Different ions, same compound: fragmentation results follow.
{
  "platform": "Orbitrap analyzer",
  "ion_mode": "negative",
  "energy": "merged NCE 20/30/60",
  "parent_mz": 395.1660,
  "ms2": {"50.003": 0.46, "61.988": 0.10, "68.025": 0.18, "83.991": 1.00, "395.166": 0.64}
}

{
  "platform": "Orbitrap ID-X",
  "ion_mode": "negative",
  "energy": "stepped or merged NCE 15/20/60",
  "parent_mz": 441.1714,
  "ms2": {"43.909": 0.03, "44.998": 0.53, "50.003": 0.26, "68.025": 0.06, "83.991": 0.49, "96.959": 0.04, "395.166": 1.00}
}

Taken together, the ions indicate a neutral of 396.1733 from 395.1660 as [M-H]-; 396.1732 from 441.1714 as [M+HCOO]-.
- Formula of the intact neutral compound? C20H24N6OS
- Peak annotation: from the [M+HCOO]- precursor, 395.166 C20H23N6OS-, 83.991 C3H2NS-, 68.025 C2H2N3-, 50.003 C3N-
- SMILES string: O=C(CN1CCC(Cn2ccnn2)CC1)NC(c1ccccc1)c1nccs1
